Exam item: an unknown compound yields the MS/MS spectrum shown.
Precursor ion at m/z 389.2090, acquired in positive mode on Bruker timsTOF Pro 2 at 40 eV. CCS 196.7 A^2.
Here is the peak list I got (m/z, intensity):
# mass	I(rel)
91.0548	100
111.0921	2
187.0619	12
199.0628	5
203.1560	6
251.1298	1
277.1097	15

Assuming [M+H]+, what neutral mass results? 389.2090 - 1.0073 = 388.2017 Da.
My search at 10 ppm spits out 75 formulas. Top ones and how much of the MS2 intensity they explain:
C14H26ClFN10 +0.7 ppm, 100%
C22H24N6O +1.5 ppm, 100%
C18H29FN2O6 +2.0 ppm, 100%
C22H32N2S2 +2.7 ppm, 99%
Coverage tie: C22H24N6O and C14H26ClFN10. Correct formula C22H24N6O, mass error +1.5 ppm, RDBE 14.
Explained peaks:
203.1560 C13H19N2+, loss of C9H6N4O
199.0628 C10H7N4O+, loss of C12H18N2
187.0619 C9H7N4O+, loss of C13H18N2
91.0548 C7H7+, loss of C15H18N6O; benzyl/tropylium
Fragment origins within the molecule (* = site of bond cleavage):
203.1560 *N1CC2CN(Cc3ccccc3)CC2C1
187.0619 *C(=O)Nc1ccc(-n2cccn2)nc1
91.0548 *Cc1ccccc1
Hence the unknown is O=C(Nc1ccc(-n2cccn2)nc1)N1CC2CN(Cc3ccccc3)CC2C1, corresponding to C22H24N6O.
Positional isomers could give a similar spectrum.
